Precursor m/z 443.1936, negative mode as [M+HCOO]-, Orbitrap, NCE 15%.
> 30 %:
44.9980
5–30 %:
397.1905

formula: C21H26N4O4
groups: amide, methoxy, benzene ring, pyridine, piperidine
smiles: COc1cccc(OC)c1C(=O)NCc1cccnc1N1CCC(C(N)=O)CC1
